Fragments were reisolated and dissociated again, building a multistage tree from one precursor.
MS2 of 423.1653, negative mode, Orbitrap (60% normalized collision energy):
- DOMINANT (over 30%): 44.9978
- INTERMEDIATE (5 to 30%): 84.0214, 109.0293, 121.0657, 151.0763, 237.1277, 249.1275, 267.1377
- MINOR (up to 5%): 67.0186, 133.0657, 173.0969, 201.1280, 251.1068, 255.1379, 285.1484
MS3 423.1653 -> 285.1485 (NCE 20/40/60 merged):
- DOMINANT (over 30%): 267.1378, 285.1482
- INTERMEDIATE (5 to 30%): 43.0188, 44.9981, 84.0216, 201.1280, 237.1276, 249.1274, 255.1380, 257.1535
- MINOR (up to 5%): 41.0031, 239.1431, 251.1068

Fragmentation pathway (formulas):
C21H27O9- -(C3H6O6)-> C18H21O3-
Question: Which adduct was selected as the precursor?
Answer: [M+HCOO]-
Question: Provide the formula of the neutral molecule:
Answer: C20H26O7
Question: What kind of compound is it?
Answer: Organoheterocyclic compounds > Lactones > Gamma butyrolactones
Question: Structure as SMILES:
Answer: CC1CC2OCC3(O)CCC(O)C(C14CC(c1ccoc1)OC4=O)C23CO
